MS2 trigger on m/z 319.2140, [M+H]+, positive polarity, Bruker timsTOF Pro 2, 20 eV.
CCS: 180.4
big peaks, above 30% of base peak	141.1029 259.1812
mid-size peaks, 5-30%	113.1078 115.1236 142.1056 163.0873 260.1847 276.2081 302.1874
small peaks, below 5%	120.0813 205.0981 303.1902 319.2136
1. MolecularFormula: C17H26N4O2
2. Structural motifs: amide, secondary amine, urea, benzene ring, piperazine
3. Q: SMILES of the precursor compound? Cc1cccc(C(CC(=O)N2CC(C)NC(C)C2)NC(N)=O)c1
